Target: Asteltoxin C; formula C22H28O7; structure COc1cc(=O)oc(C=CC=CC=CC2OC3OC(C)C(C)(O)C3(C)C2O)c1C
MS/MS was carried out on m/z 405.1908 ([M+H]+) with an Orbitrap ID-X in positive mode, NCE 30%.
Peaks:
large	139.039; 231.102; 259.097; 405.191
medium	111.081; 191.070; 199.076; 203.107; 217.086; 277.108; 299.129; 317.139
